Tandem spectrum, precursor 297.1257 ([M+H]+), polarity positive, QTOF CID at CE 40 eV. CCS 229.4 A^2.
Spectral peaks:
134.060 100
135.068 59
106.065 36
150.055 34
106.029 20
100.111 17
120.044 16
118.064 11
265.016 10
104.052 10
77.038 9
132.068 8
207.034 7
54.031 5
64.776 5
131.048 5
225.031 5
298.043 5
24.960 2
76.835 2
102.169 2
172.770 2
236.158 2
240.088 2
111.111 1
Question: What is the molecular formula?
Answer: C14H20N2O3S
Question: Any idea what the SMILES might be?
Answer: O=S(=O)(N1CCCCCC1)N1CCOc2ccccc21
